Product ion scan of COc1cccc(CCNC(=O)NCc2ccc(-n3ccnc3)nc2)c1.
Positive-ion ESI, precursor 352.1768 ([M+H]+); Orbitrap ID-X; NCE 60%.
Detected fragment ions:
|idx|m/z|Abundance|
|---|---|---|
|1|83.0603|0.064|
|2|95.0603|0.513|
|3|158.0712|0.052|
|4|159.0790|0.508|
|5|165.0659|0.078|
|6|174.0663|0.092|
|7|175.0980|0.067|
|8|201.0771|1.000|
